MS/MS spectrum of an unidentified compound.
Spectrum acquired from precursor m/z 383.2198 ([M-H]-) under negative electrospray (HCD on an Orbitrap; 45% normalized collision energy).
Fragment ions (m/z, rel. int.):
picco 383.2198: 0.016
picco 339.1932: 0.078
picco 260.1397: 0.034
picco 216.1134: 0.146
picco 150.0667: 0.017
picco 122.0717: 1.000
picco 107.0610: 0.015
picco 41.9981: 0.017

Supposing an [M-H]- ion, M works out to 383.2198 + 1.0073 = 384.2271 Da.
How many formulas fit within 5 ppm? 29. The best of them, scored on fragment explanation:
C20H28N6O2 -0.8 ppm, 100%
C11H30FN10O2P -1.1 ppm, 100%
C15H29ClN10 +1.5 ppm, 99%
C15H28F4N6O +2.6 ppm, 99%
Coverage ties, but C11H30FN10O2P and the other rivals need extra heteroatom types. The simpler C20H28N6O2 is right (-0.8 ppm; RDBE 10).
Working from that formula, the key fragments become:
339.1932 C18H23N6O-, loss of C2H4O
260.1397 C14H18N3O2-, loss of C6H9N3
216.1134 C12H14N3O-, loss of C8H13N3O
122.0717 C6H8N3-, loss of C14H19N3O2
Which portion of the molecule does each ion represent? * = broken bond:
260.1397 *C1CCN(C(=O)c2n[nH]c3c2CC(C)OC3C)CC1
122.0717 *n1nnc2c1CCCC2
Formula C20H28N6O2 - structure CC1Cc2c(C(=O)N3CCC(n4nnc5c4CCCC5)CC3)n[nH]c2C(C)O1.
